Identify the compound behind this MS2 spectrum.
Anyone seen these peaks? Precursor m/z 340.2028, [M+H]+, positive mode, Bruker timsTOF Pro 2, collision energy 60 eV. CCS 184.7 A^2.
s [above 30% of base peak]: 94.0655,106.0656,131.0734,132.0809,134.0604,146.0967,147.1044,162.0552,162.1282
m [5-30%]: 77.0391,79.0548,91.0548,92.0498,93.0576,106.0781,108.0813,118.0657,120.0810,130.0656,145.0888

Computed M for [M+H]+: 340.2028 - 1.0073 = 339.1955
formula_candidates=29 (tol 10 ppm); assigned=C20H25N3O2; error=+2.5 ppm; rdbe=10
Interpreting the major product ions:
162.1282 C11H16N+, loss of C9H10N2O2
162.0552 C9H8NO2+, loss of C11H18N2
147.1044 C10H13N+, loss of C10H13N2O2
146.0967 C10H12N+, loss of C10H14N2O2
134.0604 C8H8NO+, loss of C12H18N2O
132.0809 C9H10N+, loss of C11H16N2O2
131.0734 C9H9N+, loss of C11H17N2O2
106.0656 C7H8N+, loss of C13H18N2O2
94.0655 C6H8N+, loss of C14H18N2O2
Substructures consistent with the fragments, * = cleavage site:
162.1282 *N1c2ccccc2C(C)(C)C1C
162.0552 *C(=O)c1[nH]c(C)c(C(*)=O)c1CC
106.0656 *c1[nH]c(C)c(*)c1CC
Structure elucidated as CCc1c(C(=O)N2c3ccccc3C(C)(C)C2C)[nH]c(C)c1C(N)=O; its formula is C20H25N3O2.
Any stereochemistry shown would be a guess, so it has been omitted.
